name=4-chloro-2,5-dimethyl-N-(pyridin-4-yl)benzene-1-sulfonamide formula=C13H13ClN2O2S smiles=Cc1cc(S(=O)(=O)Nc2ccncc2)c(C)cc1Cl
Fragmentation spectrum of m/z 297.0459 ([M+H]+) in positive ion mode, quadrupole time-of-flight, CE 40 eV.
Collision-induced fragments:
strong (>30%): 94.053 139.031 103.055
medium (5-30%): 67.042 93.045 157.007 77.039
weak (<5%): 297.046 110.048 96.045
Collision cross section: 169.0
